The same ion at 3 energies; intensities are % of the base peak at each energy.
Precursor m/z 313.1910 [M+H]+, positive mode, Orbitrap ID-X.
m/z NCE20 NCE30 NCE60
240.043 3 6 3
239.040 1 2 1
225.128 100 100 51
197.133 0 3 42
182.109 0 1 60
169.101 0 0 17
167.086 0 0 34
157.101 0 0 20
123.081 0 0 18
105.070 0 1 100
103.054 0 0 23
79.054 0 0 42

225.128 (C16H17O+) is most intense at low collision energy but is overtaken by 105.070 (C8H9+) at high collision energy.
fragments	225.128 C16H17O+, 197.133 C15H17+, 182.109 C14H14+, 169.101 C13H13+, 167.086 C13H11+, 123.081 C8H11O+, 105.070 C8H9+, 103.054 C8H7+
formula	C19H24N2O2
smiles	Cc1cc(C)cc(Oc2ccc(CNC(=O)C(C)N)cc2C)c1
